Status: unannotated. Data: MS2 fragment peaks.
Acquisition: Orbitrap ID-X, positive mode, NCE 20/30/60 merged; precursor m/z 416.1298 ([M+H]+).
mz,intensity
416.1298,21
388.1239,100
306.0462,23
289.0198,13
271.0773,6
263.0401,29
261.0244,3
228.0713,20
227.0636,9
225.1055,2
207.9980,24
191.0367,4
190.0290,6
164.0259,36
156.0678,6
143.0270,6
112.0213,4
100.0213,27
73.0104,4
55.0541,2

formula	C20H22ClN5OS
smiles	Cc1nc(-c2nnn(-c3ccc(Cl)cc3)c2C)sc1C(=O)NC1CCCCC1
